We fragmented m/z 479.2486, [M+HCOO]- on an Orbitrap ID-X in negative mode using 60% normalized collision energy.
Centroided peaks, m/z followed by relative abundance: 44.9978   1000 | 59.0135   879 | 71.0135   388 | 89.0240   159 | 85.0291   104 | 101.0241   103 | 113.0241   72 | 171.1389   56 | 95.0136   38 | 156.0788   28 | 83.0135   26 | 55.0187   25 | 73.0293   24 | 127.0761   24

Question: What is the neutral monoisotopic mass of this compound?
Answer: 434.2516
Question: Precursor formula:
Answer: C22H39O11-
Question: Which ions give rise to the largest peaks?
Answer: 71.0135 C3H3O2-; 59.0135 C2H3O2-; 44.9978 CHO2-
Question: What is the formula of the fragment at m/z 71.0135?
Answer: C3H3O2-
Question: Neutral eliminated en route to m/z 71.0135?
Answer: C19H36O9
Question: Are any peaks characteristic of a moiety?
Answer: 113.0241 = hexuronic-acid or hexose ring fragment; 59.0135 = acetate or sugar cross-ring ion
Question: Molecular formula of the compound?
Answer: C21H38O9
Question: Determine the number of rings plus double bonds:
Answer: 3
Question: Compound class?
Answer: Lipids and lipid-like molecules > Prenol lipids
Question: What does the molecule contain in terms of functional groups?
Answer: ketone; alcohol; glycoside
Question: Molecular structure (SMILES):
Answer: CC(C)CCC1(O)C(=O)C(C)(C)C(OC2OC(CO)C(O)C(O)C2O)C(C)(C)C1O
